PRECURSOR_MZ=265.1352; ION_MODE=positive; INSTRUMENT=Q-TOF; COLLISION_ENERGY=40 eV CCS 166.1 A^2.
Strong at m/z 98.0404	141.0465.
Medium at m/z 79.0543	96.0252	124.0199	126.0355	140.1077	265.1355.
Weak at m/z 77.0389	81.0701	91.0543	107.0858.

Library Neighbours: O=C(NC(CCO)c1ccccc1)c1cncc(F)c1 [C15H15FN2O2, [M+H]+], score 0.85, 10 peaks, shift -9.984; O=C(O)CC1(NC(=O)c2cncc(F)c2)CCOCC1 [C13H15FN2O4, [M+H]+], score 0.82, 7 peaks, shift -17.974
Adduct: [M+H]+
Candidate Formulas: C14H17FN2O2 (+2.0 ppm), C11H18F2N2O3 (-2.4 ppm), C14H20N2OS (-6.5 ppm), C7H14F2N8O (+7.8 ppm); 13 CHNOPSFCl formulas within 10 ppm
Formula: C14H17FN2O2
Rdbe: 7
Smiles: O=C(NC1C2CCC(C2)C1CO)c1cncc(F)c1
Name: 5-fluoro-N-[3-(hydroxymethyl)bicyclo[2.2.1]heptan-2-yl]pyridine-3-carboxamide
